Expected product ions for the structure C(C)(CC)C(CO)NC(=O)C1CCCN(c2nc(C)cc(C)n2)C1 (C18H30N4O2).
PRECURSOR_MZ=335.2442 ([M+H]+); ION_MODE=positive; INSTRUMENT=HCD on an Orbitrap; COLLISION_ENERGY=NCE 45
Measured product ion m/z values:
#|m/z|rel. int. [%]
1|236.1397|4
2|218.1291|34
3|217.1452|8
4|200.1186|3
5|194.1542|4
6|190.1340|100
7|168.1386|9
8|162.1028|10
9|150.1028|4
10|136.0871|10
11|125.0711|4
